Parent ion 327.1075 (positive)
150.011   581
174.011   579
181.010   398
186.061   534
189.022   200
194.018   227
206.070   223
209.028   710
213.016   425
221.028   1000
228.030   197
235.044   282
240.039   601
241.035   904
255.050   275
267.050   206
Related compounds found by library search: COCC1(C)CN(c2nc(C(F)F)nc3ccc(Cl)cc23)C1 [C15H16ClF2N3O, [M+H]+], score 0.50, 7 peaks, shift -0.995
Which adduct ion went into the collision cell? [M+H]+
What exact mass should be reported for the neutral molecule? 326.0997
Which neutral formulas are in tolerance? C10H15N8O3P (-0.8 ppm), C16H17ClF2N2O (+1.5 ppm), C9H19F4N2O4P (-5.0 ppm); 64 CHNOPSFCl formulas within 10 ppm
What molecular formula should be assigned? C16H17ClF2N2O
Which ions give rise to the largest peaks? 241.035 C11H8ClF2N2+, 240.039 C12H9ClF2N+, 221.028 C11H7ClFN2+, 209.028 C10H7ClFN2+, 174.011 C10H5ClN+
Resolved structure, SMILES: CC1CCN(c2cc(C(F)F)nc3ccc(Cl)cc23)C1CO
MS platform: Bruker timsTOF Pro 2
Energy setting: 60 eV
CCS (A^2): 173.8
